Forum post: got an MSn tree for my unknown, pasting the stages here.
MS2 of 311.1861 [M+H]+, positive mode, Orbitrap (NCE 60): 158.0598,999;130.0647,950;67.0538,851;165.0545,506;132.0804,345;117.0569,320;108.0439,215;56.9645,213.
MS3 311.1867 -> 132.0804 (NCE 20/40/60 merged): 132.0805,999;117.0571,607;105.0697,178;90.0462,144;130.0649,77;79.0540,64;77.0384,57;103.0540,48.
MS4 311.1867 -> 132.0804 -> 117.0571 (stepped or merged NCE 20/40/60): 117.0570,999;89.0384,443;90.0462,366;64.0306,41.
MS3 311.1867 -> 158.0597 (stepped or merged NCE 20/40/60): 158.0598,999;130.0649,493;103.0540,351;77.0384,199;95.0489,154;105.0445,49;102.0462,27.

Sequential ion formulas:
C18H23N4O+ -(C9H13N3O)-> C9H10N+ -(CH3)-> C8H7N+
Formula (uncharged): C18H22N4O. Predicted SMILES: Cc1ccc(-n2cc(C(=O)NCCC3=CCCCC3)nn2)cc1.
